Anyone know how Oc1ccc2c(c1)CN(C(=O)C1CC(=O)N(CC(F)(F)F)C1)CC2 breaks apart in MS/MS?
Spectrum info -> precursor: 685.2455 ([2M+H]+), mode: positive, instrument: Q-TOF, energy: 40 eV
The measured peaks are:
strong (>30%): 343.126 [C16H18F3N2O3+]
medium (5-30%): 204.102 [C12H14NO2+] 204.127 233.098
Ion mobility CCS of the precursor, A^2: 239.2
